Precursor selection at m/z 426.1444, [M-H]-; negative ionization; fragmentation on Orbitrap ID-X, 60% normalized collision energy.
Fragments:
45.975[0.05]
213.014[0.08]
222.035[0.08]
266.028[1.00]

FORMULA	C18H23F6N3S
SMILES	C1CCC(NC(=S)NCc2cc(C(F)(F)F)cc(C(F)(F)F)c2)C(N(C)C)C1
